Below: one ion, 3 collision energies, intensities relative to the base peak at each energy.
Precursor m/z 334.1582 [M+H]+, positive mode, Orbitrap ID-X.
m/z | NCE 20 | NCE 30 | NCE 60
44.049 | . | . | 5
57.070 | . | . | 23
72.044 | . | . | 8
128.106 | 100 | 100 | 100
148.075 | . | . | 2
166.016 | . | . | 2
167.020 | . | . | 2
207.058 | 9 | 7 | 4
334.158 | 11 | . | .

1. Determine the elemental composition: C17H23N3O2S
2. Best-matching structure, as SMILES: O=C(NCCSc1ncc(-c2ccc(OC)cc2)[nH]1)C(C)(C)C
